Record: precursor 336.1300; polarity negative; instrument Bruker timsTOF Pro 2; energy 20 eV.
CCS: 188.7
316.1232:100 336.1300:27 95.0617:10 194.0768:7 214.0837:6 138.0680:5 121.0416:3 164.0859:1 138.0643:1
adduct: [M-H]-
neutral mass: 337.1373
formula: C15H20FN5OS
smiles: Cc1cc(CC(=O)NCC2CC(F)CN2Cc2nccs2)n[nH]1
